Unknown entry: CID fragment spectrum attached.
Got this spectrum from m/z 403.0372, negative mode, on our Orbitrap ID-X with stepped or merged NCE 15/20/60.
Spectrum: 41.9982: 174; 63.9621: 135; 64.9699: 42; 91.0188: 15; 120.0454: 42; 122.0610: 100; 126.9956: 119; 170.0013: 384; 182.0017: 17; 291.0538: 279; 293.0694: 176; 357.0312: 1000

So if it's [M+HCOO]-, the molecule itself is 403.0372 - 44.9982 = 358.0390 Da.
Of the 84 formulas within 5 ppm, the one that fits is C14H15ClN2O5S (-0.1 ppm, RDBE 8).
Fragment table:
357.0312 C14H14ClN2O5S-, loss of formic acid from the adduct (CH2O2)
293.0694 C14H14ClN2O3-, loss of CH2O4S
291.0538 C14H12ClN2O3-, loss of CH4O4S
170.0013 C7H5ClNO2-, loss of C8H11NO5S
126.9956 C6H4ClO-, loss of C9H12N2O6S
122.0610 C7H8NO-, loss of C8H8ClNO6S
64.9699 HO2S-, loss of C15H15ClN2O5
63.9621 O2S-, loss of C15H16ClN2O5
41.9982 CNO-, loss of C14H16ClNO6S; cyanate
Fragmentation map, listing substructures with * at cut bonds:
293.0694 *CCC(C(N)=O)C1(*)CN(C(=O)c2ccc(Cl)c(O)c2)C1
291.0538 *CCC(C(N)=O)C1(*)CN(C(=O)c2ccc(Cl)c(O)c2)C1
170.0013 *N(*)C(=O)c1ccc(Cl)c(O)c1
126.9956 *c1ccc(Cl)c(O)c1
Assigned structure NC(=O)C1CCS(=O)(=O)C12CN(C(=O)c1ccc(Cl)c(O)c1)C2; molecular formula C14H15ClN2O5S.
